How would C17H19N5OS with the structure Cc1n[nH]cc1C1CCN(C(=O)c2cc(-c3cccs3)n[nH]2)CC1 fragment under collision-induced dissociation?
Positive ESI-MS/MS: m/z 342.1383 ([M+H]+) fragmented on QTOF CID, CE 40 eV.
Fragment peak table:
84.082 3
97.012 3
121.011 12
122.008 5
166.135 9
177.012 100
Collision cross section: 188.3
